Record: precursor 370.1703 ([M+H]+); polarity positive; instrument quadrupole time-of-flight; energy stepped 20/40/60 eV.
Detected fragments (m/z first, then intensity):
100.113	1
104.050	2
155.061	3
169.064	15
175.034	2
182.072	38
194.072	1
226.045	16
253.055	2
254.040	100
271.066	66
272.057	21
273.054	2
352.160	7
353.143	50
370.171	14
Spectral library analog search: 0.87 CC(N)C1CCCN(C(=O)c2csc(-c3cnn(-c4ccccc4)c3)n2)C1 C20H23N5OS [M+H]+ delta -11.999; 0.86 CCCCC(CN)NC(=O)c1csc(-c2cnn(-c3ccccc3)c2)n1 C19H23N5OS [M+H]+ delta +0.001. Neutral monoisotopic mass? 369.1623. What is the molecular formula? C19H23N5OS. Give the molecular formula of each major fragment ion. 353.143 C19H21N4OS+; 352.160 C19H22N5S+; 271.066 C13H11N4OS+; 254.040 C13H8N3OS+; 226.045 C12H8N3S+. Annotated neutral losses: H3N (ammonia) to 353.143, H2O (water) to 352.160. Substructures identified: amide; primary amine; benzene ring; pyrazole; thiazole. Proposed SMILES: CCC(N)(CC)CNC(=O)c1csc(-c2cnn(-c3ccccc3)c2)n1.
